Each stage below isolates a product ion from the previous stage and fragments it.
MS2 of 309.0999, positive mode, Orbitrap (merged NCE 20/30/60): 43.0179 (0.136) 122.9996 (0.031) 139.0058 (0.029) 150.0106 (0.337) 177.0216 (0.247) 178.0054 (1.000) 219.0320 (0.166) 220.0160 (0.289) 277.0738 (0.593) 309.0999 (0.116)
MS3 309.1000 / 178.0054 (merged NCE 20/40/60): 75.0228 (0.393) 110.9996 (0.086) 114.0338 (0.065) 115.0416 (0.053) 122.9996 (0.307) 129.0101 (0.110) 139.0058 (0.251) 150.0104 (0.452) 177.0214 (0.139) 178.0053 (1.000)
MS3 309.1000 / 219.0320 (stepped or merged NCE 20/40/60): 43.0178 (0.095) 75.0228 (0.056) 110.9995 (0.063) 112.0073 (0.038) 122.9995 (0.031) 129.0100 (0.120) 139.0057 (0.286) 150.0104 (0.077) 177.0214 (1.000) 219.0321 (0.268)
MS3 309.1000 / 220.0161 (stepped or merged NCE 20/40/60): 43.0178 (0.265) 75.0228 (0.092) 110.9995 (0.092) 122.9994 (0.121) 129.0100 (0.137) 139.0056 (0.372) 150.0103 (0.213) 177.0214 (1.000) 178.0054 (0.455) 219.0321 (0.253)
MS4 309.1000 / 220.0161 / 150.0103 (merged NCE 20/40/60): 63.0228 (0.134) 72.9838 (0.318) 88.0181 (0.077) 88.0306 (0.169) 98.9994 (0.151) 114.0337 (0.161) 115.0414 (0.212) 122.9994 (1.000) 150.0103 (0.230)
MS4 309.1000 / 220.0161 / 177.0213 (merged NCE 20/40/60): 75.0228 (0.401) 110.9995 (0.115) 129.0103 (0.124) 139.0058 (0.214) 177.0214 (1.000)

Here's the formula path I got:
C15H18ClN2O3+, minus C6H13NO2 gives C9H5ClNO+
C15H18ClN2O3+, minus C4H10O2 gives C11H8ClN2O+
C15H18ClN2O3+, minus C4H11NO gives C11H7ClNO2+, minus C3H2O2 gives C8H5ClN+
1. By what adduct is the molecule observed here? [M+H]+
2. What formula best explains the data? C15H17ClN2O3
3. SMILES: COCC(C)NC(=O)c1c(-c2ccccc2Cl)noc1C
